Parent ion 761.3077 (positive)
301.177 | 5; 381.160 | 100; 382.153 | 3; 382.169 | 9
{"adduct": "[2M+H]+", "neutral_mass": "380.1518", "formula": "C17H24N4O4S", "instrument": "Bruker timsTOF Pro 2", "collision_energy": "40 eV", "ccs": "278.0"}
